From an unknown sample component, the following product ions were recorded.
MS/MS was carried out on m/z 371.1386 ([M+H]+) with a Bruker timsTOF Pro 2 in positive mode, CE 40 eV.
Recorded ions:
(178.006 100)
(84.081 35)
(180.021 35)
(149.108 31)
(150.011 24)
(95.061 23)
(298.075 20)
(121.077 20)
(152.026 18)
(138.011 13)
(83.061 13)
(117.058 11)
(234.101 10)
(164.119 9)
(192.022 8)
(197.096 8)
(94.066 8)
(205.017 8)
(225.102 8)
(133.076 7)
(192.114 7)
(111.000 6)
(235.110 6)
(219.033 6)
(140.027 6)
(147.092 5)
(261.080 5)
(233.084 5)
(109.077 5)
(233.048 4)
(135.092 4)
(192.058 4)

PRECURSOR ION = C18H20ClN6O+
FRAGMENTS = 149.108 C9H13N2+, 121.077 C7H9N2+, 95.061 C5H7N2+, 84.081 C5H10N+, 83.061 C4H7N2+
FORMULA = C18H19ClN6O
RDBE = 12
SMILES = Cn1nccc1C1CCCCN1C(=O)c1cn(-c2ccccc2Cl)nn1
